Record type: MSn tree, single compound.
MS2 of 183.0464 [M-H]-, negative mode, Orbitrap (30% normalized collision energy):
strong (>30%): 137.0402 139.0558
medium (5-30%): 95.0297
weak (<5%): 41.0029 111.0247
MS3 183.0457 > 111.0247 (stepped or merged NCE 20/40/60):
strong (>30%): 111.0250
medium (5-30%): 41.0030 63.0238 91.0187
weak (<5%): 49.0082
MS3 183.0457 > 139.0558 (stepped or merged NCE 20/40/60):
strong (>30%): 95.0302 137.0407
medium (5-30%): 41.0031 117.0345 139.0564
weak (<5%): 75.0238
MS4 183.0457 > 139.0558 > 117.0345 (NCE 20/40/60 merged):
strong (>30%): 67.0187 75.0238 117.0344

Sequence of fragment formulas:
C9H8FO3- -(CO2)-> C8H8FO- -(FH3)-> C8H5O-
Formula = C9H9FO3
Smiles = CC(O)(C(=O)O)c1ccc(F)cc1
Name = 2-(4-Fluorophenyl)-2-hydroxypropionic acid
